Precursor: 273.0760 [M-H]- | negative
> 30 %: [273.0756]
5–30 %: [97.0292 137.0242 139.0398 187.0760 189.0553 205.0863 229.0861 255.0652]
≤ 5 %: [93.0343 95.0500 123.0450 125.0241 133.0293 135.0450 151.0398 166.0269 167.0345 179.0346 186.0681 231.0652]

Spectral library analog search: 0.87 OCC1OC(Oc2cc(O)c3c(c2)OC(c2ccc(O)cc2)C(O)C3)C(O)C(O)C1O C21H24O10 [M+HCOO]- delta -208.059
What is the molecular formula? C15H14O5
Classify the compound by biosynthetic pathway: Shikimates and Phenylpropanoids; Flavonoids
What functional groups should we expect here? phenol, alcohol, benzene ring
SMILES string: Oc1ccc(C2Oc3cc(O)cc(O)c3CC2O)cc1
Compound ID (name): (+)-Afzelechin
In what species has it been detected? Prunus persica, Cassia fistula, among others
Instrument: Orbitrap ID-X
CE: NCE 20%
